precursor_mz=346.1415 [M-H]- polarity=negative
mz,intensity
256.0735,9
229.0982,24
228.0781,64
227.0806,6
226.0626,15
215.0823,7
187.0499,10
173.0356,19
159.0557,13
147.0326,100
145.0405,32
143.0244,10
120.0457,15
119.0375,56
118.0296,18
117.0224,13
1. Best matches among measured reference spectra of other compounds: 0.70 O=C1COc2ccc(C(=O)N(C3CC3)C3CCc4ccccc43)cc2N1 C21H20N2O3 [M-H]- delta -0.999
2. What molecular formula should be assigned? C17H21N3O5
3. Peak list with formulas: 229.0982 C13H13N2O2-; 228.0781 C12H10N3O2-; 173.0356 C9H5N2O2-; 147.0326 C8H5NO2-; 145.0405 C8H5N2O-; 120.0457 C7H6NO-; 119.0375 C7H5NO-; 118.0296 C7H4NO-
4. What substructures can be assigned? amide, lactam, methoxy, benzene ring, pyrrolidine
5. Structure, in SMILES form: CNC(=O)C1(COC)CCCN1C(=O)c1ccc2c(c1)OCC(=O)N2
6. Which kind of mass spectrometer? Bruker timsTOF Pro 2
7. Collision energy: 60 eV
8. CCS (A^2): 189.2
